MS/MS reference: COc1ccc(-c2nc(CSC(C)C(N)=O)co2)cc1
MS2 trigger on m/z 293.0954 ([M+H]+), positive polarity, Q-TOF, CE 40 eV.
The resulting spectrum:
188.071[4] "C11H10NO2+", 160.077[9] "C10H10NO+", 145.053[3] "C9H7NO+", 133.065[100], 118.042[13], 105.070[3], 103.055[3], 90.047[2] "C7H6+"
Ion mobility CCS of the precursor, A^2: 164.9
